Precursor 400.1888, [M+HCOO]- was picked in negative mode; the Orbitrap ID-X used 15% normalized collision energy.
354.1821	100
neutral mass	355.1896
formula	C20H25N3O3
smiles	CC1(C(=O)NC2CC(=O)N(C3CC3c3ccccc3)C2)CCC(=O)NC1
